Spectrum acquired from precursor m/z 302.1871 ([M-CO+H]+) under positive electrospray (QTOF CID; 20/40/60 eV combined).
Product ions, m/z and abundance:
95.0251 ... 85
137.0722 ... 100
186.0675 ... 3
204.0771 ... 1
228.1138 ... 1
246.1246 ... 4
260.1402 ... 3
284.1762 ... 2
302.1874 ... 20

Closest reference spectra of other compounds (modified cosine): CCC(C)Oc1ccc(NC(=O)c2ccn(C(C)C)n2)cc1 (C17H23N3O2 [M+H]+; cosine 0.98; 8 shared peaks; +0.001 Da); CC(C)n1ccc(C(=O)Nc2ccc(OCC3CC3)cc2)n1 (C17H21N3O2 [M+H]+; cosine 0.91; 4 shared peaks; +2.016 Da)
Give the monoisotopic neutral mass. 329.1739
Formulas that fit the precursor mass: C11H23N9OS (+0.3 ppm), C13H26F3N3OS (-0.4 ppm), C18H23N3O3 (+2.4 ppm), C12H28ClN3O5 (+9.1 ppm), C23H23NO (-9.8 ppm); 36 CHNOPSFCl formulas within 10 ppm
Give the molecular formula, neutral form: C18H23N3O3
Proposed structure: n1(C)nc(C)c(OCC(=O)N2CCC(Oc3ccccc3)C2)c1C
